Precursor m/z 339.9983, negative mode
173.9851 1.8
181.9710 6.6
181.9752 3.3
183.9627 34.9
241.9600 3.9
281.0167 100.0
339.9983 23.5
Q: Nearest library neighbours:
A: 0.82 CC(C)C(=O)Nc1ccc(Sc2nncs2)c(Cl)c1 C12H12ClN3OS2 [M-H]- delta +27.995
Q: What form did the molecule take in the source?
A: [M-H]-
Q: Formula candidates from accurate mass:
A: C13H12ClN3O2S2 (-1.1 ppm), C10H13ClNO8P (-3.4 ppm), C18H9ClFNOS (-6.3 ppm), C16H5ClF5N (+7.4 ppm), C9H7F4N5OS2 (+8.1 ppm); 111 CHNOPSFCl formulas within 10 ppm
Q: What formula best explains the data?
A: C13H12ClN3O2S2
Q: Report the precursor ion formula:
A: C13H11ClN3O2S2-
Q: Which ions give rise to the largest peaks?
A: 241.9600 C8H5ClN3S2-, 183.9627 C7H3ClNOS-
Q: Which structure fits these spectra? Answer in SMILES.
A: O=C(Nc1ccc(Sc2nncs2)c(Cl)c1)C1CCCO1
Q: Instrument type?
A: Bruker timsTOF Pro 2
Q: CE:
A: 40 eV
Q: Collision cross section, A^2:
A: 178.1
